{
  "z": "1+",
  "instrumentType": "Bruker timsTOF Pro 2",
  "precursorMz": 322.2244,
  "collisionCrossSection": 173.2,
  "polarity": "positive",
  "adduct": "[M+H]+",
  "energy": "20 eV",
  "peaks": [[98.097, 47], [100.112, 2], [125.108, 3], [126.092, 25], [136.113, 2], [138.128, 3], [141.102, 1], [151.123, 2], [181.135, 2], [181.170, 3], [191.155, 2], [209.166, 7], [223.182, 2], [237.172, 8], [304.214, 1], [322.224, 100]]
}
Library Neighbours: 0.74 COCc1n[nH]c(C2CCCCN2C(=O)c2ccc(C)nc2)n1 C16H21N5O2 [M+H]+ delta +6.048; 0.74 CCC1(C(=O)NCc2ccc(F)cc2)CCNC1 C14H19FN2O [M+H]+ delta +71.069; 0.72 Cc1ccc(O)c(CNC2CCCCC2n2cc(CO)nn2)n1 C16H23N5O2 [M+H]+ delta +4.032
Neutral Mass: 321.2165
Candidate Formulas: C13H28FN5O3 (-1.5 ppm), C16H27N5O2 (+2.0 ppm), C11H28ClN9 (+4.7 ppm), C14H26F3N5 (+9.6 ppm); 10 CHNOPSFCl formulas within 10 ppm
Formula: C16H27N5O2
Fragments: 209.166 C12H21N2O+, 126.092 C7H12NO+, 125.108 C7H13N2+, 98.097 C6H12N+
Smiles: CCN(CC(=O)NC1CCCCC1n1cc(CO)nn1)C1CC1
